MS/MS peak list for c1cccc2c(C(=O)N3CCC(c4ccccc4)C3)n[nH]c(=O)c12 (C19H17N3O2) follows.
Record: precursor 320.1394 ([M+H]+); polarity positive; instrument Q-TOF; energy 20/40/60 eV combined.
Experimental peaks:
over 30%: m/z 145.0403 [C8H5N2O+]	320.1399 [C19H18N3O2+]	90.0343	173.0351 [C9H5N2O2+]	117.0456 [C7H5N2+]	131.0863 [C10H11+]
5 to 30%: m/z 202.0615 [C10H8N3O2+]	148.1127 [C10H14N+]	91.0547 [C7H7+]	190.0612 [C9H8N3O2+]
up to 5%: m/z 116.0621 [C9H8+]	129.0702 [C10H9+]	177.0354
